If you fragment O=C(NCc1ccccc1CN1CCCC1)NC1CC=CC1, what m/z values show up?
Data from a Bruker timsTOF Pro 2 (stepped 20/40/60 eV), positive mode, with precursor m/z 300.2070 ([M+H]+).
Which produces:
[217.1343,1000]|[120.0813,482]|[300.2077,421]|[146.0608,338]|[105.0702,235]|[93.0701,230]|[91.0545,222]|[174.1284,93]|[77.0387,78]|[118.0657,75]|[119.0497,69]|[117.0577,34]|[229.1338,27]|[191.1552,21]|[103.0546,21]|[70.0652,20]
